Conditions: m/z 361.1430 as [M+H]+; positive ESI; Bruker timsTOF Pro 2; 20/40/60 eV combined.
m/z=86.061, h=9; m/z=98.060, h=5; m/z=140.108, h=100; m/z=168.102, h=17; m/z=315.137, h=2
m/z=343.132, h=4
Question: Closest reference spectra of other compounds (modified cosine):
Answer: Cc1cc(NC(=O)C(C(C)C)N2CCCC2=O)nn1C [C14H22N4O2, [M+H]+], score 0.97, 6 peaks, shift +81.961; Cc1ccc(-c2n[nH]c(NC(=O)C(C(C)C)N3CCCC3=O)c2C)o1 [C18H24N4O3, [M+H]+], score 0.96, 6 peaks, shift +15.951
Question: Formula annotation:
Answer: C18H21ClN4O2
Question: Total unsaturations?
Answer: 10
Question: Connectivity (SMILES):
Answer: CC(C)C(C(=O)Nc1ccn(-c2ccccc2Cl)n1)N1CCCC1=O
Question: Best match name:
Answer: N-[1-(2-chlorophenyl)-1H-pyrazol-3-yl]-3-methyl-2-(2-oxopyrrolidin-1-yl)butanamide
